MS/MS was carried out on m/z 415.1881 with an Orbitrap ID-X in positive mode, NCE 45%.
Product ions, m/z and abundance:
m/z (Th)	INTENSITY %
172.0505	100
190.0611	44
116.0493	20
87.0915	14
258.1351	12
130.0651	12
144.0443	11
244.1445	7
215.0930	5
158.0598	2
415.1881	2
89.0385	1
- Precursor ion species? [M+H]+
- What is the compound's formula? C23H22N6O2
- 2D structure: O=C(Cc1c[nH]c2ccccc12)N1CCN(C(=O)c2cc(-c3ccncc3)n[nH]2)CC1
- Compound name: 2-(1H-INDOL-3-YL)-1-{4-[5-(PYRIDIN-4-YL)-1H-PYRAZOLE-3-CARBONYL]PIPERAZIN-1-YL}ETHAN-1-ONE
